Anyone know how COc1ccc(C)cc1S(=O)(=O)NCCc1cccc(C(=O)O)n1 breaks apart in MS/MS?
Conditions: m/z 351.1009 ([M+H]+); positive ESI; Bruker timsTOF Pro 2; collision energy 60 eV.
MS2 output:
91.054	100
77.039	39
104.050	29
197.084	18
168.081	14
169.089	13
212.107	12
92.049	11
198.090	10
65.039	9
111.027	8
196.076	7
78.034	7
170.096	7
117.045	7
213.114	6
Collision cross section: 178.4
